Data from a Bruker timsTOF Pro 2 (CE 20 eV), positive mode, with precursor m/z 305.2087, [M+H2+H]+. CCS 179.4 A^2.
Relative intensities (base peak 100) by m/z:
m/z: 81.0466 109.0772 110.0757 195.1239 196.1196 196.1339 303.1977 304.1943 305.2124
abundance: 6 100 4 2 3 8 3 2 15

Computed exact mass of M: 302.1855
What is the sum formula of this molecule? C15H22N6O
Exercise: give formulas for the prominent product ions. 196.1339 C9H16N4O+, 109.0772 C6H9N2+, 81.0466 C4H5N2+
In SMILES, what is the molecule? CCn1cc(CN2CCN(c3cncc(OC)n3)CC2)cn1
